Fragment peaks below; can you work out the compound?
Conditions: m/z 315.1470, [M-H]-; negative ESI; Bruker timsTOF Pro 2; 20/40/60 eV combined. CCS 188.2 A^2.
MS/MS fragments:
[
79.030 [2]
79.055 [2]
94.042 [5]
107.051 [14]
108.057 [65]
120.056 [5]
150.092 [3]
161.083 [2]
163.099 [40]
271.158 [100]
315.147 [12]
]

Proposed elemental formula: C16H20N4O3
Top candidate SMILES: CC(c1cc(C)c(C(=O)O)o1)N1CCN(c2cnccn2)CC1
Title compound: 3-methyl-5-{1-[4-(pyrazin-2-yl)piperazin-1-yl]ethyl}furan-2-carboxylic acid
